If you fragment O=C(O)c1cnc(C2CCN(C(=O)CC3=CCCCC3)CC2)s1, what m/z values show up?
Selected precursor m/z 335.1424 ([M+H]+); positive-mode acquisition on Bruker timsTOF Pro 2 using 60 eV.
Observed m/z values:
mz	rel_int	label
82.066	596	C5H8N+
94.066	290	C6H8N+
95.074	339	C6H9N+
95.086	813	C7H11+
123.014	232	C6H5NS+
124.022	461	C6H6NS+
129.997	247	C4H4NO2S+
136.022	284	C7H6NS+
137.030	262	C7H7NS+
150.038	240	C8H8NS+
152.054	287	C8H10NS+
167.004	340	C7H5NO2S+
168.012	522	C7H6NO2S+
180.012	527	C8H6NO2S+
181.019	424	C8H7NO2S+
196.043	999	C9H10NO2S+
Ion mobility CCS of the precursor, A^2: 185.2
